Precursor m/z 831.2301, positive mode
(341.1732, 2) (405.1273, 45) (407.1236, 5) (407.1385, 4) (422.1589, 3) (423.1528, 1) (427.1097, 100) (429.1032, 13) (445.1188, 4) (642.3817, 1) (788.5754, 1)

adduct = [2M+Na]+
formula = C23H20N2O3S
instrument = Bruker timsTOF Pro 2
collision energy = 20 eV
ccs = 268.2
